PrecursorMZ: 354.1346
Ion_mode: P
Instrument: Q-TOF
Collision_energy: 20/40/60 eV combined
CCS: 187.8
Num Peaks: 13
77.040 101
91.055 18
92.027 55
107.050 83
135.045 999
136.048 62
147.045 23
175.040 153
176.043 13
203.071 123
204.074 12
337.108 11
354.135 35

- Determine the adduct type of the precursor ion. [M+H]+
- Chemical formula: C20H19NO5
- Enter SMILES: c1cc(OC)ccc1C(=O)NCc1c(C(=O)OCC)oc2ccccc12
- Compound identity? ethyl 3-{[(4-methoxyphenyl)formamido]methyl}-1-benzofuran-2-carboxylate
